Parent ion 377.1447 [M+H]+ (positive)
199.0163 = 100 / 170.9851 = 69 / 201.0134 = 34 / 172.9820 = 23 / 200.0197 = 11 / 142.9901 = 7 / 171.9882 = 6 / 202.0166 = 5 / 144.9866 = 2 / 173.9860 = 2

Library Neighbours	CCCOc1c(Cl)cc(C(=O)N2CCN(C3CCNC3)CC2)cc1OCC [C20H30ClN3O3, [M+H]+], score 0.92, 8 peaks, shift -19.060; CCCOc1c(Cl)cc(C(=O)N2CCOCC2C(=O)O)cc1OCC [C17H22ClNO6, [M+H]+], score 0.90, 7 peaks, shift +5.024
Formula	C17H23ClF2N2O3
Groups	amide, secondary amine, benzene ring, piperazine, aryl chloride
Smiles	CCCOc1c(Cl)cc(C(=O)N2CCNCC2C(F)F)cc1OCC
Instrument	Bruker timsTOF Pro 2
Collision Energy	40 eV
Ccs	196.9
